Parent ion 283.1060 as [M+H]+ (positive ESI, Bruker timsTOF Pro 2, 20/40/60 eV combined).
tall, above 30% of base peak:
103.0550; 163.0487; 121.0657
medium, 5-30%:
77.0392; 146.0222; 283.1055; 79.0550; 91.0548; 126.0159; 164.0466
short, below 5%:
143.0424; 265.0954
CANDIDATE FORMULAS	C14H13F3N2O (+2.6 ppm), C8H18N4O5S (-3.8 ppm), C7H10F4N8 (+8.0 ppm), C9H16F2N4O2S (+8.9 ppm), C10H20Cl2N4O (-9.5 ppm); 33 CHNOPSFCl formulas within 10 ppm
FORMULA	C14H13F3N2O
FRAGMENTS	265.0954 C14H12F3N2+, 163.0487 C6H6F3N2+, 146.0222 C6H3F3N+, 121.0657 C8H9O+
SMILES	OCC(Nc1ccc(C(F)(F)F)cn1)c1ccccc1
